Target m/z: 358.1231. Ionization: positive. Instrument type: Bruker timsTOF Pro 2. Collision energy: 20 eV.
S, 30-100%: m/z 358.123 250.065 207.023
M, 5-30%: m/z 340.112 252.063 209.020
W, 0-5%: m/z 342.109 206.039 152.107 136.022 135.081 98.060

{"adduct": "[M+H]+", "precursor_ion": "C18H20N3O3S+", "neutral_losses": "H2O (water) to 340.112", "formula": "C18H19N3O3S", "groups": "amide, benzene ring, thiophene", "smiles": "Cc1ccccc1OCCNC(=O)CCc1nnc(-c2ccsc2)o1"}
